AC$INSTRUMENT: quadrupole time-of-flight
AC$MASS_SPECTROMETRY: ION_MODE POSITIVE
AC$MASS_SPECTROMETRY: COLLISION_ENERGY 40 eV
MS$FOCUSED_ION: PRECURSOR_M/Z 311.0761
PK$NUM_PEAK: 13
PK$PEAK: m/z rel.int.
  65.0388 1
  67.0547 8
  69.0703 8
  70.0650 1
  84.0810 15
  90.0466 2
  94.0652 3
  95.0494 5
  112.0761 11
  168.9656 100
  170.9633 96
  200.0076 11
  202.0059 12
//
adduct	[M+H]+
formula	C14H19BrN2O
smiles	CN(Cc1ccccc1Br)C(=O)C1CCCC1N
